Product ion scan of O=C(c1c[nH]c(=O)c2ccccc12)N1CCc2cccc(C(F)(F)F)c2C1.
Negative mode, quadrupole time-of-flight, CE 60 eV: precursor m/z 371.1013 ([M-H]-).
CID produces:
strong (>30%): 143.037 144.045
medium (5-30%): 145.027 153.052 169.041 171.043 172.042
weak (<5%): 116.049 199.054
CCS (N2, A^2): 186.2
